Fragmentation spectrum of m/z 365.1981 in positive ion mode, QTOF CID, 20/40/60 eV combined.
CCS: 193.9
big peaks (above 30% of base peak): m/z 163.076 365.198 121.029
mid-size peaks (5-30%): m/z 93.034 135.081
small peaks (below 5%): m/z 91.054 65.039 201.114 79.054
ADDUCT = [M+H]+
FORMULA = C21H24N4O2
SMILES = CCCOc1cccc(C(=O)N2CCC(c3nnc4ccccn34)CC2)c1
NAME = 1-(3-propoxybenzoyl)-4-{[1,2,4]triazolo[4,3-a]pyridin-3-yl}piperidine
